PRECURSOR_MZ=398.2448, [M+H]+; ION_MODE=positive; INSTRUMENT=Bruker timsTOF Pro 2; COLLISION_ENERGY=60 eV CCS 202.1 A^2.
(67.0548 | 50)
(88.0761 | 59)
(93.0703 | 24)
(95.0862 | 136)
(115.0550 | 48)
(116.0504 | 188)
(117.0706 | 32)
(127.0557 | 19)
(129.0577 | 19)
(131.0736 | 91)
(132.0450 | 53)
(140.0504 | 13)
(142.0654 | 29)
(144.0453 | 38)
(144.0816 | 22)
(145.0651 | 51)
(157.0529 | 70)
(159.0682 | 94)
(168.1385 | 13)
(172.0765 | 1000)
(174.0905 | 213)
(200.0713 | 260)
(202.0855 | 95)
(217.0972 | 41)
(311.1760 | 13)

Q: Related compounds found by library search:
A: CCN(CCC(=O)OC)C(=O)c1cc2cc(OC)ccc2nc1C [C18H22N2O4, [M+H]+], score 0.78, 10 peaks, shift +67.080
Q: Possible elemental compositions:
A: C13H32FN9O2S (-2.1 ppm), C23H31N3O3 (+2.5 ppm), C20H35ClF3NO (+4.0 ppm), C12H31N9O6 (-5.6 ppm); 49 CHNOPSFCl formulas within 10 ppm
Q: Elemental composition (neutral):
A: C23H31N3O3
Q: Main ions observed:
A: 200.0713 C12H10NO2+; 174.0905 C11H12NO+; 172.0765 C11H10NO+
Q: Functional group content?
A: amide; methoxy; tertiary amine; benzene ring; pyridine; morpholine
Q: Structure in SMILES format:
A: COc1ccc2nc(C)c(C(=O)NCC3(N4CCOCC4)CCCCC3)cc2c1
Q: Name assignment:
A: 6-methoxy-2-methyl-N-{[1-(morpholin-4-yl)cyclohexyl]methyl}quinoline-3-carboxamide
